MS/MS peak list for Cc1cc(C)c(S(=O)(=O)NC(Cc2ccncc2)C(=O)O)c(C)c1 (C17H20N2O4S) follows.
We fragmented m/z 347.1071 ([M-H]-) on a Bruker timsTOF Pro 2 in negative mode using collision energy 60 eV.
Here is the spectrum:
{"peaks": {"63.9620": [14, "O2S-"], "77.9649": [5, "NO2S-"], "78.0338": [30, "C5H4N-"], "78.9728": [44, "HNO2S-"], "92.0494": [5, "C6H6N-"], "104.0498": [29, "C7H6N-"], "117.0444": [3, "C7H5N2-"], "119.0862": [100, "C9H11-"], "134.0965": 5, "135.0814": 12, "148.0408": [2, "C8H6NO2-"], "183.0479": [3, "C9H11O2S-"], "184.0519": 2, "198.0598": [32, "C9H12NO2S-"]}}
